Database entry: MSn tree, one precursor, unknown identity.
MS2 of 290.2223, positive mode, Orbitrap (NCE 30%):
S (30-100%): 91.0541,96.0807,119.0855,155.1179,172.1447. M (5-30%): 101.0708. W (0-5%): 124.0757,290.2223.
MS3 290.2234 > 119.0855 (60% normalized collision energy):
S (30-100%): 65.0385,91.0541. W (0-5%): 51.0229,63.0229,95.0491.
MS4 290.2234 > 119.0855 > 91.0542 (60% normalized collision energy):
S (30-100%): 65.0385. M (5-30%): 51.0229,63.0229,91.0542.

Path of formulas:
C17H28N3O+ -(C8H17N3O)-> C9H11+ -(C2H4)-> C7H7+
Question: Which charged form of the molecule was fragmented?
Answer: [M+H]+
Question: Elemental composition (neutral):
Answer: C17H27N3O
Question: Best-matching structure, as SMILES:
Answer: CCC(NC1CCN(CC(=O)NC)CC1)c1ccccc1
